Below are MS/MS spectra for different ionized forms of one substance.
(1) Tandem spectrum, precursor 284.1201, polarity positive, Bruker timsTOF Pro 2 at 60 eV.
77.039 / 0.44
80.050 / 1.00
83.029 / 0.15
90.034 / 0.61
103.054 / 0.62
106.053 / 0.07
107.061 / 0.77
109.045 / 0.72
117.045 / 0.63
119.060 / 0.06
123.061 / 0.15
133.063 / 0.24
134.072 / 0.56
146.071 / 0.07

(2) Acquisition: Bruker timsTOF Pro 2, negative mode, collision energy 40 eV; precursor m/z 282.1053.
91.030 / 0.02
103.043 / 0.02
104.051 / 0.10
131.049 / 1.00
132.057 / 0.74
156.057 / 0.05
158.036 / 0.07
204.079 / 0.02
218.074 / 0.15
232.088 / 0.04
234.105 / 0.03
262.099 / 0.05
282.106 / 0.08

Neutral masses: 283.1128 from 284.1201 as [M+H]+, 283.1126 from 282.1053 as [M-H]-.
- Chemical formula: C16H14FN3O
- Note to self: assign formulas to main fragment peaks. from the [M+H]+ precursor, 134.072 C7H8N3+, 117.045 C7H5N2+, 109.045 C7H6F+, 103.054 C8H7+, 77.039 C6H5+
- Give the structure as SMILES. O=C(CCc1ccccc1F)Nc1cccc2cn[nH]c12
